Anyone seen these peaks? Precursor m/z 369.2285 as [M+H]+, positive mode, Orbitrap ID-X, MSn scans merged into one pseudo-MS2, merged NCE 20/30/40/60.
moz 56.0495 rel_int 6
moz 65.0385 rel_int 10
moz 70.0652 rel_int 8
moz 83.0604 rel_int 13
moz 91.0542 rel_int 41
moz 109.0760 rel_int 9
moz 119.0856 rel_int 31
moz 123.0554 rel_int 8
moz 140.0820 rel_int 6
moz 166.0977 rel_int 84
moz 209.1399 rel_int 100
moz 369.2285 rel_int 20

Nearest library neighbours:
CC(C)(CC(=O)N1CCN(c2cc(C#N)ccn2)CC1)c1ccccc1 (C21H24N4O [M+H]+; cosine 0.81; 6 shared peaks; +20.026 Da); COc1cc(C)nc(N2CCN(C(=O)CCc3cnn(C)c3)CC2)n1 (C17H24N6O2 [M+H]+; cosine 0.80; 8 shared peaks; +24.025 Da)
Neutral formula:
C21H28N4O2
Determine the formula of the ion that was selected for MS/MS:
C21H29N4O2+
MS2 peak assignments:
209.1399 C10H17N4O+, 166.0977 C8H12N3O+, 119.0856 C9H11+, 83.0604 C4H7N2+, 65.0385 C5H5+
Give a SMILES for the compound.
c1(C(C)(C)CC(=O)N2CCN(c3nc(C)cc(OC)n3)CC2)ccccc1
